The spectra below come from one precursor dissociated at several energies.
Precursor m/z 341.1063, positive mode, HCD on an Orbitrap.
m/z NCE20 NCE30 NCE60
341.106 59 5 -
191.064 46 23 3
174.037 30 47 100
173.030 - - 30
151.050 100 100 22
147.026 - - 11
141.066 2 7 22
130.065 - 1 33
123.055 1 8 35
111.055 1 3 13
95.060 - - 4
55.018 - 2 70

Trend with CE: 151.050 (C7H7N2O2+) dominant early, 174.037 (C10H8NS+) dominant late.
Which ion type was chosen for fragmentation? [M+H]+. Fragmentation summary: 191.064 C10H11N2S+; 174.037 C10H8NS+; 173.030 C10H7NS+; 151.050 C7H7N2O2+; 123.055 C6H7N2O+; 111.055 C5H7N2O+; 55.018 C3H3O+. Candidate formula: C17H16N4O2S. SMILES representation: c1nc(C)cc(=O)n1CC(=O)NCc1cccnc1-c1cccs1.
